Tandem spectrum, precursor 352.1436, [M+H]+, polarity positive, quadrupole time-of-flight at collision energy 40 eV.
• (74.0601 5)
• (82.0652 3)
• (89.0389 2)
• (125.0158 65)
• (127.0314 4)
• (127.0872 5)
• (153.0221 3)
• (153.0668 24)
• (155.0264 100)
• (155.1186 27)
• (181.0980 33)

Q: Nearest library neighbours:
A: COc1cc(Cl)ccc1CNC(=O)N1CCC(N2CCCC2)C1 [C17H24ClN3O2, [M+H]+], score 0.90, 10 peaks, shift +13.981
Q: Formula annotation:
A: C17H22ClN3O3
Q: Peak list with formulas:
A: 181.0980 C9H13N2O2+; 155.1186 C8H15N2O+; 155.0264 C8H8ClO+; 153.0668 C7H9N2O2+; 127.0872 C6H11N2O+; 127.0314 C7H8Cl+; 125.0158 C7H6Cl+
Q: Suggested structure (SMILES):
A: C1CCC1C(=O)NC1CN(C(=O)NCc2ccc(Cl)cc2OC)C1
